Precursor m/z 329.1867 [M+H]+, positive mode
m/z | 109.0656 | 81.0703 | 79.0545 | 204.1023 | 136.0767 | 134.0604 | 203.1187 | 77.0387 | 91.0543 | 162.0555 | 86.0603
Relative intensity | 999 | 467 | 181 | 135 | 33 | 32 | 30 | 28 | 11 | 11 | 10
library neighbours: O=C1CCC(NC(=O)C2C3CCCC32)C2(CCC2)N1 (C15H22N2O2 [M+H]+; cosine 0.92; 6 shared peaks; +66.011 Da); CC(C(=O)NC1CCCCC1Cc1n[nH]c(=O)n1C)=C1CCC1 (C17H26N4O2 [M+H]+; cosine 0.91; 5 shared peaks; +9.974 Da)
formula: C19H24N2O3
fragments: 204.1023 C12H14NO2+, 136.0767 C8H10NO+, 134.0604 C8H8NO+, 109.0656 C7H9O+, 81.0703 C6H9+, 79.0545 C6H7+
diagnostic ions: 77.0387 = phenyl
smiles: O=C(NCCCC(=O)N1CCOc2ccccc21)C1C2CCCC21
instrument: Bruker timsTOF Pro 2
collision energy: 40 eV
ccs: 184.7
